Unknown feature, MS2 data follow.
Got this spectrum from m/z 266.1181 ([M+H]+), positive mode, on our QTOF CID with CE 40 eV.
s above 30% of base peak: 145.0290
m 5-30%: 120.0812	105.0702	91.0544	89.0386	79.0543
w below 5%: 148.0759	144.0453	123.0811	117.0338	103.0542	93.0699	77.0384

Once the [M+H]+ adduct is accounted for, M = 266.1181 - 1.0073 = 265.1108 Da.
At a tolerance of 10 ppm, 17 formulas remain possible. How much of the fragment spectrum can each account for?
C9H17ClFN5O +1.0 ppm, 60%
C8H17FN5O2P +1.6 ppm, 83%
C17H15NO2 +2.1 ppm, 97%
C14H16FNO3 -2.3 ppm, 97%
C7H13F2N7O2 +3.6 ppm, 84%
Rather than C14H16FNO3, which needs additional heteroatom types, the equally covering C17H15NO2 is selected (+2.1 ppm, RDBE 11).
Subformula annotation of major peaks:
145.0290 C9H5O2+, loss of C8H11N
120.0812 C8H10N+, loss of C9H6O2
105.0702 C8H9+, loss of C9H7NO2
103.0542 C8H7+, loss of C9H9NO2
91.0544 C7H7+, loss of C10H9NO2
89.0386 C7H5+, loss of C10H11NO2
77.0384 C6H5+, loss of C11H11NO2; phenyl
These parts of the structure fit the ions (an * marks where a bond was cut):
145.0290 *C(=O)c1cc2ccccc2o1
120.0812 *Nc1cc(C)ccc1C
105.0702 *c1cc(C)ccc1C
103.0542 *c1cc(C)ccc1C
The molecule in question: N-(2,5-dimethylphenyl)-1-benzofuran-2-carboxamide (C17H15NO2), SMILES Cc1ccc(C)c(NC(=O)c2cc3ccccc3o2)c1.
